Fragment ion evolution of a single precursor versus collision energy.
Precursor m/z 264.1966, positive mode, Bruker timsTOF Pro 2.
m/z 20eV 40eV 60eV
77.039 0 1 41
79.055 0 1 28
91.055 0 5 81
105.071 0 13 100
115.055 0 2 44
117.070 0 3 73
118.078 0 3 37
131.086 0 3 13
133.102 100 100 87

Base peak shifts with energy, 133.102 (C10H13+) first, then 105.071 (C8H9+) at the top of the ramp.
1. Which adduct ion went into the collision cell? [M+H]+
2. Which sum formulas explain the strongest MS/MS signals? 133.102 C10H13+; 131.086 C10H11+; 118.078 C9H10+; 117.070 C9H9+; 115.055 C9H7+; 105.071 C8H9+; 91.055 C7H7+; 79.055 C6H7+
3. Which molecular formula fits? C16H25NO2
4. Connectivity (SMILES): Cc1cc(C)c(CNCC2(O)CCOCC2)cc1C
